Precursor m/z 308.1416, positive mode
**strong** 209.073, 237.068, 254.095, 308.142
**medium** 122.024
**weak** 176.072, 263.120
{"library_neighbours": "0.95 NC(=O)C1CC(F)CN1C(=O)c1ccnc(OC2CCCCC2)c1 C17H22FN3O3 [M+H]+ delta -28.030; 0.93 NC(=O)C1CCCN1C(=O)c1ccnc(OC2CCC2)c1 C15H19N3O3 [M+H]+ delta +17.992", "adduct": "[M+H]+", "neutral_mass": "307.1332", "candidate_formulas": "C15H18FN3O3 (+3.6 ppm), C12H22ClF4NO (+5.6 ppm), C12H19F6NO (-9.0 ppm); 34 CHNOPSFCl formulas within 10 ppm", "formula": "C15H18FN3O3", "smiles": "NC(=O)C1CC(F)CN1C(=O)c1ccnc(OC2CCC2)c1", "name": "(2S,4R)-1-(2-cyclobutoxypyridine-4-carbonyl)-4-fluoropyrrolidine-2-carboxamide", "instrument": "Bruker timsTOF Pro 2", "collision_energy": "20 eV", "ccs": "173.2"}
